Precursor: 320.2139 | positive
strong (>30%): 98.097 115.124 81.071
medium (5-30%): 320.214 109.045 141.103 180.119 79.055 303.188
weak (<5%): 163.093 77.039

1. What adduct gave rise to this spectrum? [M+H]+
2. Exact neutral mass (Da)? 319.2060
3. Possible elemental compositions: C20H30ClN (-0.2 ppm), C18H26FN3O (+2.0 ppm), C10H25N9O3 (-4.4 ppm), C21H25N3 (+5.6 ppm), C15H30FN3OS (-8.6 ppm); 13 CHNOPSFCl formulas within 10 ppm
4. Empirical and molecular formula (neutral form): C18H26FN3O
5. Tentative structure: NC1CCCCC1NC(=O)NC1CCC(c2cccc(F)c2)C1
6. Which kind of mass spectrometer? Bruker timsTOF Pro 2
7. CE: stepped 20/40/60 eV
8. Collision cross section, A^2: 177.9
